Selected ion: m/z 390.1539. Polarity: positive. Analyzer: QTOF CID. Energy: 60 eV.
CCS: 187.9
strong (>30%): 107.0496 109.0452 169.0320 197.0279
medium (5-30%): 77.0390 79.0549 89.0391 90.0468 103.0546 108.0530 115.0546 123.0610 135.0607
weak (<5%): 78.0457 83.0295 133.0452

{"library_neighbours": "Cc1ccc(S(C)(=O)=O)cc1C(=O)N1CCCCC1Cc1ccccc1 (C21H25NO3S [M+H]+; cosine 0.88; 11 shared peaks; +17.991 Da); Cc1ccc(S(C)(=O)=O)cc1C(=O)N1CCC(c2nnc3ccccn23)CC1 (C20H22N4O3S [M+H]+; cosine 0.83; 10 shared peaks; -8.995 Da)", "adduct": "[M+H]+", "formula": "C21H24FNO3S", "fragments": "197.0279 C9H9O3S+, 109.0452 C7H6F+, 107.0496 C7H7O+", "diagnostic_ions": "109.0452 = fluorobenzyl; 77.0390 = phenyl", "smiles": "Cc1ccc(S(C)(=O)=O)cc1C(=O)N1CCCC1(C)Cc1ccccc1F"}
